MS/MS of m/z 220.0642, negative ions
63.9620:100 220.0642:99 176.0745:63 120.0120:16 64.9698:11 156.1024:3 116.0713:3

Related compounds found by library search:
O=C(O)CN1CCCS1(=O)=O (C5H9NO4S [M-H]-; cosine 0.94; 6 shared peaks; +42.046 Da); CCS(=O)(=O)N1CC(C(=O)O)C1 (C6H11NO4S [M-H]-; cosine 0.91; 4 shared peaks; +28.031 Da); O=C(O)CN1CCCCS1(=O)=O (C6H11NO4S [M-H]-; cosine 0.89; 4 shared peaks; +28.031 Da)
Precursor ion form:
[M-H]-
Formula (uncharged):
C8H15NO4S
Neutral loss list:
CO2 (carbon dioxide) to 176.0745
Proposed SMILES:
CC(C)C(C(=O)O)N1CCCS1(=O)=O
Which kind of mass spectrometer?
Orbitrap ID-X
Which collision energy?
20% (normalized)
